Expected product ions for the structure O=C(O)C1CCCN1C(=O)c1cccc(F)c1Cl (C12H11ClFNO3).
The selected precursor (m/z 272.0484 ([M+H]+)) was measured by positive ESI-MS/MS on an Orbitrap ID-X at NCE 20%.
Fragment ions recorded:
70.065 7 C4H8N+
156.985 100 C7H3ClFO+
226.043 69 C11H10ClFNO+
272.049 6 C12H12ClFNO3+
